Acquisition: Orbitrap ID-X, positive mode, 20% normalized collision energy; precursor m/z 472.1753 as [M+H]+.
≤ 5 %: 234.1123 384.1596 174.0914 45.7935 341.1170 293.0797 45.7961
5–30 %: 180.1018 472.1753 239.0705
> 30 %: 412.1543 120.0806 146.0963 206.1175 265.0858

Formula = C28H25NO6
Fragments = 412.1543 C26H22NO4+; 146.0963 C10H12N+; 120.0806 C8H10N+
Diagnostic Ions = 120.0806 = phenylalanine immonium
Groups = ester, amide, methoxy, benzene ring
Name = EiM07-19709
Smiles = COC(=O)C(Cc1ccccc1)NC(=O)C(C)Oc1ccc2c(-c3ccccc3)cc(=O)oc2c1
